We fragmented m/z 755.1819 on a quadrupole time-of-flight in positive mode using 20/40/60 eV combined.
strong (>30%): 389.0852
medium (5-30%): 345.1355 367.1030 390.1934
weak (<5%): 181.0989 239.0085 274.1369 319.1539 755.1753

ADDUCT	[2M+Na]+
FORMULA	C16H16F2N4O2S
GROUPS	amide; lactam; aniline nitrogen; benzene ring; thiazole; aryl fluoride
NAME	2-[(3,5-difluorophenyl)amino]-N-ethyl-N-(2-oxopyrrolidin-3-yl)-1,3-thiazole-4-carboxamide
SMILES	CCN(C(=O)c1csc(Nc2cc(F)cc(F)c2)n1)C1CCNC1=O
